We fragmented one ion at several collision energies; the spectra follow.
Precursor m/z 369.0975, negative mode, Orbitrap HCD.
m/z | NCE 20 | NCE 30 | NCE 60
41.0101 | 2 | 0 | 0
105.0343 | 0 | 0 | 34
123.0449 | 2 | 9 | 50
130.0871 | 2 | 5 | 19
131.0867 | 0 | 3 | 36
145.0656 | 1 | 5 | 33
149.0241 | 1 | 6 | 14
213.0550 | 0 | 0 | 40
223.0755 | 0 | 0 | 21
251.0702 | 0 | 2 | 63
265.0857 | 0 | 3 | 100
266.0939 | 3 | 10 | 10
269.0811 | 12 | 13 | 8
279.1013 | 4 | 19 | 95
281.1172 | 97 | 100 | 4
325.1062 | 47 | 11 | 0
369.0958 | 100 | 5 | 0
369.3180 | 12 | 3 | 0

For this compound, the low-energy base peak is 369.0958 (C20H17O7-) and the high-energy base peak is 265.0857 (C17H13O3-).
Adduct	[M-H]-
Fragments	325.1062 C19H17O5-, 281.1172 C18H17O3-, 279.1013 C18H15O3-, 266.0939 C17H14O3-, 265.0857 C17H13O3-, 213.0550 C13H9O3-, 149.0241 C8H5O3-, 145.0656 C10H9O-
Formula	C20H18O7
Class	Phenylpropanoids and polyketides > Depsides and depsidones
Smiles	CC=C(C)c1c2c(c(C)c(O)c1C(=O)O)OC(=O)c1c(C)cc(O)cc1O2
